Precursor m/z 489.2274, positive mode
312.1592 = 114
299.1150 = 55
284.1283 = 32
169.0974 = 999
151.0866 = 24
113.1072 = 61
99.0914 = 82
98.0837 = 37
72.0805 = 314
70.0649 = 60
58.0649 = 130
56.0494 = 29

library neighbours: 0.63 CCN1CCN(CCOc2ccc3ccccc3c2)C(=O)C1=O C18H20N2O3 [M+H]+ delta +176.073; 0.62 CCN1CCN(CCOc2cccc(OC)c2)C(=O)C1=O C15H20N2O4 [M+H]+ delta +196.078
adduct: [M+H]+
neutral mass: 488.2206
candidate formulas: C18H33ClN10O2S (+0.8 ppm), C23H32N6O4S (-0.9 ppm), C23H38ClFN4S2 (-1.9 ppm), C13H33ClF4N10OS (+3.5 ppm), C22H37ClN4O4S (-4.7 ppm); 123 CHNOPSFCl formulas within 5 ppm
formula: C23H32N6O4S
fragments: 113.1072 C6H13N2+; 99.0914 C5H11N2+; 98.0837 C5H10N2+; 72.0805 C4H10N+; 70.0649 C4H8N+; 58.0649 C3H8N+
rdbe: 11
smiles: CCCc1nc(C)c2c(=O)nc(-c3cc(S(=O)(=O)N4CCN(CC)CC4)ccc3OCC)[nH]n12
name: 2-[2-ethoxy-5-(4-ethylpiperazin-1-yl)sulfonylphenyl]-5-methyl-7-propyl-1H-imidazo[5,1-f][1,2,4]triazin-4-one
instrument: Orbitrap ID-X
collision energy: NCE 60%
